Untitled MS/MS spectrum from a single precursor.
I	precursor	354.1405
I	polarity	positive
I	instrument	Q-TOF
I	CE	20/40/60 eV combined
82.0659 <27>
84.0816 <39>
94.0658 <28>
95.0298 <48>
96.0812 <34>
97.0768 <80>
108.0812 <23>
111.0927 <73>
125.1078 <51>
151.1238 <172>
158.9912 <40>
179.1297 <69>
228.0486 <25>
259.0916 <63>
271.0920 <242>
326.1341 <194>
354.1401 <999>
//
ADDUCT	[M+H]+
FORMULA	C15H20FN5O2S
SMILES	C1CN(Cc2cn(C)nn2)CCC1NS(=O)(=O)c1ccc(F)cc1
